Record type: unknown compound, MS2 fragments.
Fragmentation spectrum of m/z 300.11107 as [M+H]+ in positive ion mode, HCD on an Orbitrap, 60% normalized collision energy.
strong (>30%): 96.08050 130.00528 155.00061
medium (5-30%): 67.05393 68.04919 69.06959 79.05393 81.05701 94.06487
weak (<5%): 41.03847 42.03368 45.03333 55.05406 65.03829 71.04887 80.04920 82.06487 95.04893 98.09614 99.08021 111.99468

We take [M+H]+, so the intact neutral weighs 300.11107 - 1.0073 = 299.1038 Da.
Exam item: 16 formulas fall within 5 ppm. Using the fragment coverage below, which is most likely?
C13H18ClN3O3 +0.4 ppm, 100%
C12H18N3O4P +1.0 ppm, 100%
C11H14FN5O4 +2.7 ppm, 99%
Fragment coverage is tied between C13H18ClN3O3 and C12H18N3O4P; the assignment is C13H18ClN3O3 (+0.4 ppm, RDBE 6).
Working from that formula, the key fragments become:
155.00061 C6H4ClN2O+, loss of C7H15NO2
96.08050 C6H10N+, loss of C7H9ClN2O3
94.06487 C6H8N+, loss of C7H11ClN2O3
81.05701 C5H7N+, loss of C8H12ClN2O3
80.04920 C5H6N+, loss of C8H13ClN2O3
79.05393 C6H7+, loss of C7H12ClN3O3
69.06959 C5H9+, loss of C8H10ClN3O3
68.04919 C4H6N+, loss of C9H13ClN2O3
67.05393 C5H7+, loss of C8H12ClN3O3
Give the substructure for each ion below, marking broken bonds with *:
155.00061 *C(=O)Nc1ccc(Cl)cn1
80.04920 *c1ccc(*)nc1
The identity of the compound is COCC1(O)CCN(C(=O)Nc2ccc(Cl)cn2)CC1, formula C13H18ClN3O3.
